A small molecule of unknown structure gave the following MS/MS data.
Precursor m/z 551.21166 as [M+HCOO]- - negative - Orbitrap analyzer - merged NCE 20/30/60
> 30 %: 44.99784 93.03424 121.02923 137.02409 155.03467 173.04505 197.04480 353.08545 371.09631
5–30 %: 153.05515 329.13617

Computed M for [M+HCOO]-: 551.21166 - 44.9982 = 506.2135
How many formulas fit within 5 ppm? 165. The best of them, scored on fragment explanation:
C25H37F3O3S2 -0.3 ppm, 100%
C23H26N10O4 -0.8 ppm, 100%
C28H28F2N4O3 +1.0 ppm, 100%
C25H29F3N4O4 -1.3 ppm, 100%
C26H34O10 -3.4 ppm, 99%
Result: C26H34O10 (-3.4 ppm, RDBE 10). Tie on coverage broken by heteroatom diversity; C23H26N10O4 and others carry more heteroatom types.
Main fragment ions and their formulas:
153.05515 C8H9O3-, loss of C19H26O9
121.02923 C7H5O2-, loss of C20H30O10
93.03424 C6H5O-, loss of C21H30O11
44.99784 CHO2-, loss of C26H34O10
Top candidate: Icariside E4, C26H34O10, SMILES COc1cc(C2Oc3c(OC)cc(CCCO)cc3C2CO)ccc1OC1OC(C)C(O)C(O)C1O
Which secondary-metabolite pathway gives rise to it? Shikimates and Phenylpropanoids; Lignans; Neolignans
